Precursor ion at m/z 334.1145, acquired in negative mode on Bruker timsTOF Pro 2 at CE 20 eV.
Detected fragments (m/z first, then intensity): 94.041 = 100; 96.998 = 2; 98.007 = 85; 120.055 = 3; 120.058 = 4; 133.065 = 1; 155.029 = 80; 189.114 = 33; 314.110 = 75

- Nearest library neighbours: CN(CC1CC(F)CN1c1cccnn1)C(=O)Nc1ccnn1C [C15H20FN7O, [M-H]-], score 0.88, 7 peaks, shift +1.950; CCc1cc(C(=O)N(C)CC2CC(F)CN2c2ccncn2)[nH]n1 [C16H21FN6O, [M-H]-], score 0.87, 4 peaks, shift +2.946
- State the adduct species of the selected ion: [M-H]-
- Neutral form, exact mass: 335.1216
- Suggest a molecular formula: C15H18FN5OS
- Structural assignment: C(C1CC(F)CN1c1cccnn1)N(C)C(=O)Nc1ccsc1
